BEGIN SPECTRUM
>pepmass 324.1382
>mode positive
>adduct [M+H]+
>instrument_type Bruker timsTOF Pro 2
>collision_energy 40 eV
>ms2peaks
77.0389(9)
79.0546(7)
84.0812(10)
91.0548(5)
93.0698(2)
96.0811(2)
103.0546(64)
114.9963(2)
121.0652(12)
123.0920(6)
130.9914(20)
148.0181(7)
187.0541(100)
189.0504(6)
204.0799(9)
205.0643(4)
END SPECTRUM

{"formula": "C15H21N3O3S", "smiles": "CC(C)Cn1cnc(S(=O)(=O)NC(CO)c2ccccc2)c1"}
